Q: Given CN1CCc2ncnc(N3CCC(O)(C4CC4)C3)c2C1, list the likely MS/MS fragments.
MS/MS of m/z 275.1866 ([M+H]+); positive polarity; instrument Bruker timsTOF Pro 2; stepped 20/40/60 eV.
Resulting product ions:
strong (>30%): 232.1452 275.1875
medium (5-30%): 148.0877 134.0721 136.0879 164.1185 108.0683
weak (<5%): 162.1021 147.0831 188.1160 109.0755 214.1349 107.0610 80.0504 163.1088 172.0899
CCS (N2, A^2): 166.8
